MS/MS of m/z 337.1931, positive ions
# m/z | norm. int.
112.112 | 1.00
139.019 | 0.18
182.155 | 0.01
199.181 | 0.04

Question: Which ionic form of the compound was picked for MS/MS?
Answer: [M+H]+
Question: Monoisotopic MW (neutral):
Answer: 336.1849
Question: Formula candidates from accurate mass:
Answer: C18H25FN2O3 (+2.7 ppm), C13H23F3N6O (-8.1 ppm), C23H25FO (-9.3 ppm); 33 CHNOPSFCl formulas within 10 ppm
Question: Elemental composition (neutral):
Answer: C18H25FN2O3
Question: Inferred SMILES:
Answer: O=C(c1cc(F)ccc1O)N1CCC(CCN2CCOCC2)CC1
Question: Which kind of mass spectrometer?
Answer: Bruker timsTOF Pro 2
Question: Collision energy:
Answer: 40 eV
Question: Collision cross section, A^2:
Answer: 173.5
